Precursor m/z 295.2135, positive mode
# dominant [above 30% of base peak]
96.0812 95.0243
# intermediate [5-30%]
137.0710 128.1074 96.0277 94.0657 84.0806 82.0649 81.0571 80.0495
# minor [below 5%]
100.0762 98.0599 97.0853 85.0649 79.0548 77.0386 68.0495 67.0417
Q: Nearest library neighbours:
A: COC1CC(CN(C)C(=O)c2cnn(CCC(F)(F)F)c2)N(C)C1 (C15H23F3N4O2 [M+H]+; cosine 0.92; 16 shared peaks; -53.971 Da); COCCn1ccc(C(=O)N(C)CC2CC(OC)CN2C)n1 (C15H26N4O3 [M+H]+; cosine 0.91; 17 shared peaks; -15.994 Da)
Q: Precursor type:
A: [M+H]+
Q: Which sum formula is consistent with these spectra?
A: C15H26N4O2
Q: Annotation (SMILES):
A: COC1CC(CN(C)C(=O)c2ccn(C(C)C)n2)N(C)C1
Q: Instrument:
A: Bruker timsTOF Pro 2
Q: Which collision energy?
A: 60 eV
Q: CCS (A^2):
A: 169.8
